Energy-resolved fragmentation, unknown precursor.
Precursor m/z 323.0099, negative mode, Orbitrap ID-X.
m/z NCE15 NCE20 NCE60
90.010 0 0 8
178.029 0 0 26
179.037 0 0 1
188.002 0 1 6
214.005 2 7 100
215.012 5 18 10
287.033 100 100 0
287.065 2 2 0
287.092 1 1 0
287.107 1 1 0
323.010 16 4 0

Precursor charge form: [M-H]-
What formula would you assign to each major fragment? 287.033 C13H8ClN4O2-; 215.012 C10H4ClN4-
Molecular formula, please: C13H10Cl2N4O2
Report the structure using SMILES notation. c1(Cl)cc(Cl)ccc1-n1nc(C(=O)OCC)c(C#N)c1N
